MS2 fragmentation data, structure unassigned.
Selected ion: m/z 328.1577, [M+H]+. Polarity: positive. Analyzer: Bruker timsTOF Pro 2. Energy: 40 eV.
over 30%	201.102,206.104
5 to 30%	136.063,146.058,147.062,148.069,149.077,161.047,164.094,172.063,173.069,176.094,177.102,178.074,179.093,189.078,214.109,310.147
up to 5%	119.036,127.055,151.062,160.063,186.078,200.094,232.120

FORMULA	C17H18FN5O
GROUPS	alcohol; aniline nitrogen; benzene ring; pyrrolidine; imidazole; pyrimidine; aryl fluoride
SMILES	n1(CC)cnc2c(N3CC(O)CC3c3ccc(F)cc3)ncnc21
NAME	1-(9-ethyl-9H-purin-6-yl)-5-(4-fluorophenyl)pyrrolidin-3-ol
